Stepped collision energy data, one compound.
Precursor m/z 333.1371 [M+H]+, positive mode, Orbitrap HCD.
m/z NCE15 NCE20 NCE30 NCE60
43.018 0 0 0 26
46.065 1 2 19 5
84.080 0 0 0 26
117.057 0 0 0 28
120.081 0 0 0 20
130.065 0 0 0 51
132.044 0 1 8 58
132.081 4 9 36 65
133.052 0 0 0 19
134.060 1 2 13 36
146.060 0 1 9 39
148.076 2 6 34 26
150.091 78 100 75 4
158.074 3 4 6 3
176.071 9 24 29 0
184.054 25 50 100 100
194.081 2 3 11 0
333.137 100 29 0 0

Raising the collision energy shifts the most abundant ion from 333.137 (C16H21N4O2S+) to 184.054 (C7H10N3OS+).
Formula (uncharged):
C16H20N4O2S
Structural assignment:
CCCCc1nnc(NC(=O)N2CC(CO)c3ccccc32)s1
